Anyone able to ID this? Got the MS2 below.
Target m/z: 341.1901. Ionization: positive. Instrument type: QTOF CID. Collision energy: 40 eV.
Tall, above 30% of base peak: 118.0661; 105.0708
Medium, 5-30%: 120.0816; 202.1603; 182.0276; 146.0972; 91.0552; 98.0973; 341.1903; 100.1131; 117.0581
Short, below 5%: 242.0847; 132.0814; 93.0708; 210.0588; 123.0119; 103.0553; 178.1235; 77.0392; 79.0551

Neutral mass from [M+H]+: 341.1901 - 1.0073 = 340.1828 Da.
Formula: C17H28N2O3S, +2.2 ppm, RDBE 5 (one of 41 candidates at 10 ppm).
Peak-by-peak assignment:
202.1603 C14H20N+, loss of C3H9NO3S
182.0276 C8H8NO2S+, loss of C9H21NO
120.0816 C8H10N+, loss of C9H19NO3S
118.0661 C8H8N+, loss of C9H21NO3S
105.0708 C8H9+, loss of C9H20N2O3S
All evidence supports C17H28N2O3S with the connectivity COCCS(=O)(=O)NCc1ccccc1CN1CCCCCC1.
